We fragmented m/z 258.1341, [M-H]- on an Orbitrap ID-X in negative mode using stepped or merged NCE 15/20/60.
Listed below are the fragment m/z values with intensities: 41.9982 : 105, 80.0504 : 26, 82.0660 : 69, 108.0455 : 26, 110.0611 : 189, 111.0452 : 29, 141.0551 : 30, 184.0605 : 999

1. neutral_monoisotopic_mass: 259.1420
2. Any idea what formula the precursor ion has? C12H20NO5-
3. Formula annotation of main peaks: 141.0551 C7H9O3-; 110.0611 C6H8NO-; 82.0660 C5H8N-; 41.9982 CNO-
4. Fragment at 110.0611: C6H8NO-
5. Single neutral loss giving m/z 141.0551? C5H11NO2
6. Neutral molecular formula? C12H21NO5
7. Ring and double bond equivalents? 3
8. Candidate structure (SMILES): C1COCCC1C(NC(=O)OC(C)(C)C)C(=O)O
